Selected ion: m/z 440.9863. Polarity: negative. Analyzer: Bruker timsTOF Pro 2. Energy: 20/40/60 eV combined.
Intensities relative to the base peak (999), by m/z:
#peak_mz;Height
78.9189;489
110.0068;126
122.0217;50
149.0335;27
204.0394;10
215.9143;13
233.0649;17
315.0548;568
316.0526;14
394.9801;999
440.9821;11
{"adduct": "[M+HCOO]-", "formula": "C12H12BrF3N4OS", "smiles": "Cn1ncc(C(F)(F)F)c1CNC(=O)NCc1ccc(Br)s1"}
